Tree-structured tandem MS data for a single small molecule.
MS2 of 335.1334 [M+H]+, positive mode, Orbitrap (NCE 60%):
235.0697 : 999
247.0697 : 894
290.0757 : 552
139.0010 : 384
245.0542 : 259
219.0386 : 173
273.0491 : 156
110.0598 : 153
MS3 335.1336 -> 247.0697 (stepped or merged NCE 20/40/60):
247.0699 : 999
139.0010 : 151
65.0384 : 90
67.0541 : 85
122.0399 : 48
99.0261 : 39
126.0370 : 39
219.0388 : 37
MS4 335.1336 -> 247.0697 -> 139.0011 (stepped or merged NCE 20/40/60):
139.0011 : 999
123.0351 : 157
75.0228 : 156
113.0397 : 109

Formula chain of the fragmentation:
C16H20FN4OS+ -(C3H8N2O)-> C13H12FN2S+
{"formula": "C16H19FN4OS", "smiles": "CCNC(=O)N1CCCC(c2nnc(-c3ccccc3F)s2)C1"}
